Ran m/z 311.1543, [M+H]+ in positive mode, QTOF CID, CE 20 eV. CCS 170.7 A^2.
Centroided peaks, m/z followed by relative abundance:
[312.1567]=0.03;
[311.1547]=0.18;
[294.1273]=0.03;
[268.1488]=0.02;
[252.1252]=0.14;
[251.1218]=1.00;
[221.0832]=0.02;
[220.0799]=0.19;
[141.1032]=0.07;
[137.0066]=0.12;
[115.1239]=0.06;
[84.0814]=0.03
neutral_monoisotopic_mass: 310.1463
Identify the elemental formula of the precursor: C14H23N4O2S+
Major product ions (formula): 251.1218 C13H19N2OS+, 220.0799 C12H14NOS+, 137.0066 C7H5OS+
m/z 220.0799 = C12H14NOS+
Mass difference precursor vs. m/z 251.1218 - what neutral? CH4N2O
Diagnostic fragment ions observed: 84.0814 = tetrahydropyridinium (piperidine type)
What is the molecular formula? C14H22N4O2S
Rings/DBs: 6
Anyone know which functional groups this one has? amide, secondary amine, urea, piperidine, thiophene
Annotation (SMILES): CNC1CCCN(C(=O)CC(NC(N)=O)c2cccs2)C1
